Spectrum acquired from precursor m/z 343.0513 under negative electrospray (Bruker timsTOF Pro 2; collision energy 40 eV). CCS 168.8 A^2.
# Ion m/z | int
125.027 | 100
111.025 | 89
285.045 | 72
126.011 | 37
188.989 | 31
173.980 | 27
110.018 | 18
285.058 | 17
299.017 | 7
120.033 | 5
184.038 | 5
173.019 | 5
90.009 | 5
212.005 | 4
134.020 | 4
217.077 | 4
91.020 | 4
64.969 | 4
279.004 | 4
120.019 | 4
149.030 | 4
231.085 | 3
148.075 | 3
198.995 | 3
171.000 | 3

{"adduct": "[M-H]-", "formula": "C12H13FN4O5S", "name": "2-(2-fluoro-4-{[(1-methyl-1H-1,2,3-triazol-5-yl)methyl]sulfamoyl}phenoxy)acetic acid", "smiles": "Cn1nncc1CNS(=O)(=O)c1ccc(OCC(=O)O)c(F)c1"}
